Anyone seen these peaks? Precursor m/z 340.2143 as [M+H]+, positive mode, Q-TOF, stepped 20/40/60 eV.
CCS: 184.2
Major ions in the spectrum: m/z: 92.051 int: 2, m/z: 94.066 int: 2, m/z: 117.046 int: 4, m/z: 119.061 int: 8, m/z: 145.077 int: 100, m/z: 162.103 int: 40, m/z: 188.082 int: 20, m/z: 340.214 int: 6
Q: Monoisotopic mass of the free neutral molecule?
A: 339.2059
Q: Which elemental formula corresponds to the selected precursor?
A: C19H26N5O+
Q: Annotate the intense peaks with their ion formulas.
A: 188.082 C10H10N3O+; 162.103 C9H12N3+; 145.077 C9H9N2+
Q: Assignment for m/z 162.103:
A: C9H12N3+
Q: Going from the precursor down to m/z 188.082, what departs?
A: C9H16N2
Q: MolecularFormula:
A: C19H25N5O
Q: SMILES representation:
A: Cc1cccc2nc(CNC(=O)NC(C)CCc3cccn3C)cn12
